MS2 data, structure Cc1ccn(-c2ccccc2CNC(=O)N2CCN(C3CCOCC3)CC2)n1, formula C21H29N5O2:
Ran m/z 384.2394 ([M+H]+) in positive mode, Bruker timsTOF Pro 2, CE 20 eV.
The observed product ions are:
384.240;195 [C21H30N5O2+] 214.098;608 [C12H12N3O+] 171.150;1000 [C9H19N2O+] 171.092;128 [C11H11N2+]
